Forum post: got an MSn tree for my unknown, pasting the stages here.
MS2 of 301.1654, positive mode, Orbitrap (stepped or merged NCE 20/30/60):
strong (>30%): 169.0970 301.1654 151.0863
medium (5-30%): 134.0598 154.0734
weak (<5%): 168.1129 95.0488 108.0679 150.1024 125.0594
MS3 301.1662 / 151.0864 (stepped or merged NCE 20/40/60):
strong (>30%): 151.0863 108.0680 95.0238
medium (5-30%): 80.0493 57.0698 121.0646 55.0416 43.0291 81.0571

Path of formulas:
C16H21N4O2+, minus C8H10N2O gives C8H11N2O+
Q: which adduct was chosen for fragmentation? [M+H]+
So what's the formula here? C16H20N4O2
Inferred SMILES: COc1ccc(C=NNC(=O)c2cc(C(C)(C)C)[nH]n2)cc1
